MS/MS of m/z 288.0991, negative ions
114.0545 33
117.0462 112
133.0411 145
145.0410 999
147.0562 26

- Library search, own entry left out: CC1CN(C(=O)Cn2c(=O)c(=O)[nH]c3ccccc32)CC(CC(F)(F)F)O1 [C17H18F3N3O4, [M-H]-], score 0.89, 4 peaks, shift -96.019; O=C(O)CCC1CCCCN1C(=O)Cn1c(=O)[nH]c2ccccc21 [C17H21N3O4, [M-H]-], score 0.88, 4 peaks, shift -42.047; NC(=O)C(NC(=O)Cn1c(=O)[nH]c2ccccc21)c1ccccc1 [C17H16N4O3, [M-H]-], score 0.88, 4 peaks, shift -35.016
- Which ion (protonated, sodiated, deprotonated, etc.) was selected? [M-H]-
- Exact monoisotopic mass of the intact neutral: 289.1063
- From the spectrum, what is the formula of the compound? C14H15N3O4
- The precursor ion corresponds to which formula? C14H14N3O4-
- Which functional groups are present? carboxylic acid; amide; benzene ring; imidazole
- Molecular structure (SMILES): O=C(O)CN(C(=O)Cn1c(=O)[nH]c2ccccc21)C1CC1
- Which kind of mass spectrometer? Bruker timsTOF Pro 2
- Energy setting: 40 eV
- CCS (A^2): 165.9
